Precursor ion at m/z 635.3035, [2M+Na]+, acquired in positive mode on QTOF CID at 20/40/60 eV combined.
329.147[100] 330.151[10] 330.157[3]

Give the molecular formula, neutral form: C16H22N2O4.
